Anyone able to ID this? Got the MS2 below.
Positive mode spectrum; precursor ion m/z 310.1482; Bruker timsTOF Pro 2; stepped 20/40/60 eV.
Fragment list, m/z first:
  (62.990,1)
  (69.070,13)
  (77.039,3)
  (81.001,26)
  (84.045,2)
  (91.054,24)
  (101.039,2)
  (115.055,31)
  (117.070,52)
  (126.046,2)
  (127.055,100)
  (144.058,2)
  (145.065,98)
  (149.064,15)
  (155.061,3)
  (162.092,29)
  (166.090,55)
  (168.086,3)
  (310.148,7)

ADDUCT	[M+H]+
FORMULA	C16H23NO3S
SMILES	CC(C)(CCS(C)(=O)=O)NC(=O)C1CC1c1ccccc1
